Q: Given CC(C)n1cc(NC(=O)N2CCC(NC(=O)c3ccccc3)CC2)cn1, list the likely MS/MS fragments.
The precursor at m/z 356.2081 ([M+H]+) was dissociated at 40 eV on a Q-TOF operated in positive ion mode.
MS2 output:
77.0397 14 C6H5+
84.0818 6 C5H10N+
105.0342 100 C7H5O+
110.0356 19 C4H4N3O+
122.0609 5 C7H8NO+
152.0825 5 C7H10N3O+
188.1084 2 C12H14NO+
231.1139 8 C13H15N2O2+
Collision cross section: 193.7
